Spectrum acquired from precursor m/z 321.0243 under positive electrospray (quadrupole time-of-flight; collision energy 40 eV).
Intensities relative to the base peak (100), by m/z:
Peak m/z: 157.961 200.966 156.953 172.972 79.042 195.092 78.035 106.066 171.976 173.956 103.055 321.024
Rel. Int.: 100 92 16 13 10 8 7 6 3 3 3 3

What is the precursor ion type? [M+H]+
Which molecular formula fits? C14H13BrN2O2
Connectivity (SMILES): c1ccccc1C(CO)NC(=O)c1ccncc1Br
